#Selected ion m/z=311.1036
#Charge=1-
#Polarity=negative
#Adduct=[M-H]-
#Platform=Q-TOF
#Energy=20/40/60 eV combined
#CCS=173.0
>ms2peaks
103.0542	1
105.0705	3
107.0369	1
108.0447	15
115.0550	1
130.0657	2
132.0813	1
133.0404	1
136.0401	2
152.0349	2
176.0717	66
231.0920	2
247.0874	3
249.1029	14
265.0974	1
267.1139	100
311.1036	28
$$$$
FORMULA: C17H16N2O4
GROUPS: carboxylic acid, amide, benzene ring, pyridine
NAME: 2-(6-methyl-2-oxo-1,2-dihydropyridine-3-carbonyl)-1,2,3,4-tetrahydroisoquinoline-3-carboxylic acid
SMILES: Cc1ccc(C(=O)N2Cc3ccccc3CC2C(=O)O)c(=O)[nH]1
